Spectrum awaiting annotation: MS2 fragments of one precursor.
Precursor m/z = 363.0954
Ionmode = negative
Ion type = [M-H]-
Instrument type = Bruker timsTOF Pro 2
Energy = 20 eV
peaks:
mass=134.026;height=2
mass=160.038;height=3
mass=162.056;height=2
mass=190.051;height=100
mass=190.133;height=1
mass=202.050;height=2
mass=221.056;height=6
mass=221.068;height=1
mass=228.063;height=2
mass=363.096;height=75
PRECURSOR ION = C18H14F3N2O3-
FRAGMENTS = 190.051 C10H8NO3-, 160.038 C7H5F3N-
FORMULA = C18H15F3N2O3
RDBE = 11
SMILES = O=C(Nc1ccc(O)cc1)C1CC(=O)N(c2cccc(C(F)(F)F)c2)C1
